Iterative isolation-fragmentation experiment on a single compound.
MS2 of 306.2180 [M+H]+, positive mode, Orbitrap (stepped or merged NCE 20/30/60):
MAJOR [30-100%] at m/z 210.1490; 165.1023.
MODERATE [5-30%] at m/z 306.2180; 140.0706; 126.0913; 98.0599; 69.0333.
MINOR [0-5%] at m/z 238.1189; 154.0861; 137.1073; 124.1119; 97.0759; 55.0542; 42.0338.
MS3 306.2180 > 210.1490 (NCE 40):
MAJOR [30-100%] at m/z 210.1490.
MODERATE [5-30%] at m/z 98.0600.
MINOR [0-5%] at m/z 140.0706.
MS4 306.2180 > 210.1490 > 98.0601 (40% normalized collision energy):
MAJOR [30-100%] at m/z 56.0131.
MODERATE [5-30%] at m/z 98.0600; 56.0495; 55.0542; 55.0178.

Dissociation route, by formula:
C17H28N3O2+ -(C5H8N2)-> C12H20NO2+ -(C7H12O)-> C5H8NO+
Formula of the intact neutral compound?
C17H27N3O2
Any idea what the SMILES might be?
Cc1cc(C)n(CCCC(=O)N2CCC3(CCCO3)CC2)n1
